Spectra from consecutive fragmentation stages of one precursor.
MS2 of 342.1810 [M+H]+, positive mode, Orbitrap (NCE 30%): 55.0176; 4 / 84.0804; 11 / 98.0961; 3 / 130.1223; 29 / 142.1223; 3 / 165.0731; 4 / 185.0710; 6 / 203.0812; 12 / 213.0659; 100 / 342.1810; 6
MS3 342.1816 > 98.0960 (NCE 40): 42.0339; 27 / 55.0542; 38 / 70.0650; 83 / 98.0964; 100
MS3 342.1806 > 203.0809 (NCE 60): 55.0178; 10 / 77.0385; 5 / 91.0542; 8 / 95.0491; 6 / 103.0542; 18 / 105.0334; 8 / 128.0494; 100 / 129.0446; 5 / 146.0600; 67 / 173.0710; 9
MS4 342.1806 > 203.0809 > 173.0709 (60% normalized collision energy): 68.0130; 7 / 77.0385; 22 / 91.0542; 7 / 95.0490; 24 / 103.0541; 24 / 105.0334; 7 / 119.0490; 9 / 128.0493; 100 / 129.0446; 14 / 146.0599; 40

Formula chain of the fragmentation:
C19H24N3O3+ -(C13H12N2O3)-> C6H12N+
C19H24N3O3+ -(C8H13NO)-> C11H11N2O2+ -(CH2O)-> C10H9N2O+
Elemental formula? C19H23N3O3
In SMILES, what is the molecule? CCOC1CCCN(C(=O)Cn2cnc(-c3ccccc3)cc2=O)C1
